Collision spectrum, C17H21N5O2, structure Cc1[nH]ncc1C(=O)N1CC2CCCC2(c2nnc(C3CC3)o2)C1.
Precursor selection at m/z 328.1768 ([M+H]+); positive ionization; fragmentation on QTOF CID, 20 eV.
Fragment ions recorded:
109.0404 (0.15) [C5H5N2O+], 220.1452 (1.00) [C12H18N3O+], 246.1244 (0.18) [C13H16N3O2+], 328.1776 (0.59) [C17H22N5O2+]
Ion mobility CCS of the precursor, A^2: 178.8
